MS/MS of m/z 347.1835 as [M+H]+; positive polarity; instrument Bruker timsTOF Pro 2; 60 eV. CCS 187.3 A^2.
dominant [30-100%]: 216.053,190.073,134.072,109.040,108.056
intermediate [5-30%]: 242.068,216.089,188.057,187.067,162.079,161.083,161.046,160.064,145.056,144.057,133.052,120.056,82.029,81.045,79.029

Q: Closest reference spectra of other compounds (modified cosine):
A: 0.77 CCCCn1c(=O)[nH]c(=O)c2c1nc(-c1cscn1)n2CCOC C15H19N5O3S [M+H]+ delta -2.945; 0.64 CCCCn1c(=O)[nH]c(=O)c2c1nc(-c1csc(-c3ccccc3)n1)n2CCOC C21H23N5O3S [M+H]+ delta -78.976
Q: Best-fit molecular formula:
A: C16H22N6O3
Q: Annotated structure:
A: n1(C)nccc1-c1nc2c(c(=O)[nH]c(=O)n2CCCC)n1CCOC
